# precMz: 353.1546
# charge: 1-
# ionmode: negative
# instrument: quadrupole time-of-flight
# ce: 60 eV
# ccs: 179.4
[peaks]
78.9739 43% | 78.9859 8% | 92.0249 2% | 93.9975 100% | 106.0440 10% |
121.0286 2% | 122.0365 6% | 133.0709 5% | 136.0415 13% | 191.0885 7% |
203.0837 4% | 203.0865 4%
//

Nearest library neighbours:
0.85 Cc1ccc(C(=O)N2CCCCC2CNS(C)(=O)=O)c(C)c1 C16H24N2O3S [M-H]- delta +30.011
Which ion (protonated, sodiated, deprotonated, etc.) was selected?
[M-H]-
What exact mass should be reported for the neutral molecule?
354.1613
Which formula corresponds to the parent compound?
C17H26N2O4S
Annotated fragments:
136.0415 C7H6NO2-; 122.0365 C7H6O2-; 106.0440 C7H6O-; 93.9975 CH4NO2S-; 78.9859 CH3O2S-; 78.9739 HNO2S-
Structural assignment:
CS(=O)(=O)NC1CCCCC1NCc1cccc2c1OCCCO2
Assigned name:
N-(2-{[(3,4-dihydro-2H-1,5-benzodioxepin-6-yl)methyl]amino}cyclohexyl)methanesulfonamide
